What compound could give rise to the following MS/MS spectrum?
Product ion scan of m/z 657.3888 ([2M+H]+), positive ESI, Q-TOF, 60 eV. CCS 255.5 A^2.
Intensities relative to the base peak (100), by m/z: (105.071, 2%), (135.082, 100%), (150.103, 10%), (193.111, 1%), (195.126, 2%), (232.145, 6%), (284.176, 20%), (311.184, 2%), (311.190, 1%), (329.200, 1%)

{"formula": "C18H24N4O2", "name": "3-{[(3-methoxy-4-methylphenyl)methyl]amino}-1-(1-methyl-1H-pyrazol-3-yl)piperidin-2-one", "smiles": "COc1cc(CNC2CCCN(c3ccn(C)n3)C2=O)ccc1C"}
